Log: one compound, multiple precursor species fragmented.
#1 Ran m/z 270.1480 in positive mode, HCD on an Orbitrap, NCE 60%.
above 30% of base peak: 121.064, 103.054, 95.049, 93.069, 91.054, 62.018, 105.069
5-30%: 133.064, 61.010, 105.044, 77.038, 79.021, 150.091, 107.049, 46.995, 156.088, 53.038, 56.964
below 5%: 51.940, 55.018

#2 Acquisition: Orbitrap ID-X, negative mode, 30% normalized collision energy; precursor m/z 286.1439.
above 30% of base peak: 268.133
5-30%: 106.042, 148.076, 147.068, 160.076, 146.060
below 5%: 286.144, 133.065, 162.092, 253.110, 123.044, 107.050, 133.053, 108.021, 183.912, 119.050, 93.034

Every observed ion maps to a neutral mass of 287.1513 from 270.1480 as [M+H-H2O]+, 287.1512 from 286.1439 as [M-H]-.
1. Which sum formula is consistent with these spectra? C17H21NO3
2. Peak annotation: from the [M+H-H2O]+ precursor, 121.064 C8H9O+, 103.054 C8H7+, 95.049 C6H7O+, 93.069 C7H9+, 91.054 C7H7+
3. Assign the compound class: Phenethylamines
4. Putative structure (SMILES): CC(NCCc1ccc(O)cc1)C(O)c1ccc(O)cc1
5. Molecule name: ritodrine
